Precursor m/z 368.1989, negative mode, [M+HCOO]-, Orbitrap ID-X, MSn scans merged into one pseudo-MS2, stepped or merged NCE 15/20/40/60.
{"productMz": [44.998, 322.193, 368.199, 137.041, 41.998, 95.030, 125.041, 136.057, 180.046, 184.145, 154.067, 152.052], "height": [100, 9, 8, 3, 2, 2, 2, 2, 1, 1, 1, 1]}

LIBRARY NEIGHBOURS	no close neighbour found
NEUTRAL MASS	323.2009
FORMULA	C17H26FN3O2
FRAGMENTS	322.193 C17H25FN3O2-
NEUTRAL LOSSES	CH2O2 (formic acid from the adduct) to 322.193
GROUPS	alcohol; tertiary amine; urea; benzene ring; aryl fluoride
SMILES	c1c(F)cccc1C(O)CNC(=O)NCCN(C)C1CCCC1
